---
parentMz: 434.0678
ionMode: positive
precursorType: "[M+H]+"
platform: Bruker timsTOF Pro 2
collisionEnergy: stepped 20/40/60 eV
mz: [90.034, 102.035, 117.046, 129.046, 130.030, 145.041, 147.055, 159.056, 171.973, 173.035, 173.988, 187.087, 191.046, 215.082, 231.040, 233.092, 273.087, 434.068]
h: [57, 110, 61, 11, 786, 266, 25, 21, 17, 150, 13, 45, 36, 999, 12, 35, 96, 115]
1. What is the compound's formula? C20H17Cl2N3O4
2. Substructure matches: ester; amide; benzene ring; aryl chloride
3. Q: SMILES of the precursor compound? CCCn1nc(C(=O)OCC(=O)Nc2c(Cl)cccc2Cl)c2ccccc2c1=O
